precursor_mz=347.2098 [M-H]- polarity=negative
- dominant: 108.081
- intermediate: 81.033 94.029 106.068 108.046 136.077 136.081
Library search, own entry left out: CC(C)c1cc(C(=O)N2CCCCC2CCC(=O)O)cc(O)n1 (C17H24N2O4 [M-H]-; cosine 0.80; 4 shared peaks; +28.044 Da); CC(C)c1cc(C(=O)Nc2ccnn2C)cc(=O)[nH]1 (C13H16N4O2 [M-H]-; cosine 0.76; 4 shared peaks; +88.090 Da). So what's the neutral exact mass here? 348.2161. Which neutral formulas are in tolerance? C18H28N4O3 (+2.7 ppm), C17H32O7 (+6.5 ppm), C11H25FN10O2 (+7.1 ppm), C13H26F2N8O (-7.7 ppm), C18H31ClF2N2 (+7.7 ppm); 21 CHNOPSFCl formulas within 10 ppm. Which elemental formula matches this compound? C18H28N4O3. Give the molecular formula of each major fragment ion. 136.077 C8H10NO-; 108.081 C7H10N-; 108.046 C6H6NO-; 106.068 C7H8N-; 94.029 C5H4NO-; 81.033 C5H5O-. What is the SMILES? CCNC(=O)CN1CCCN(C(=O)c2cc(O)nc(C(C)C)c2)CC1. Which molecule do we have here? N-ethyl-2-{4-[2-hydroxy-6-(propan-2-yl)pyridine-4-carbonyl]-1,4-diazepan-1-yl}acetamide. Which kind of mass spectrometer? Bruker timsTOF Pro 2. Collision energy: 60 eV. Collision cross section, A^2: 185.6.
